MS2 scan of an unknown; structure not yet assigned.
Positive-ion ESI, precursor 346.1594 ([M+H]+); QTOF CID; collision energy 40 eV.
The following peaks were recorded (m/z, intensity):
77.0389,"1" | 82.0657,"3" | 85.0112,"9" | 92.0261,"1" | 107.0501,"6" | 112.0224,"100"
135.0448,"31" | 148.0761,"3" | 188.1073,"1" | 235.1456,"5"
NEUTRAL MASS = 345.1511
PRECURSOR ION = C18H24N3O2S+
FRAGMENTS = 235.1456 C13H19N2O2+, 148.0761 C9H10NO+, 135.0448 C8H7O2+, 112.0224 C5H6NS+, 107.0501 C7H7O+, 82.0657 C5H8N+
DIAGNOSTIC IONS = 135.0448 = methylenedioxybenzyl or methoxybenzoyl
FORMULA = C18H23N3O2S
RDBE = 9
GROUPS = amide; methoxy; secondary amine; benzene ring; pyrrolidine; thiazole
SMILES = COc1cccc(C(=O)N(Cc2scnc2C)CC2CCNC2)c1
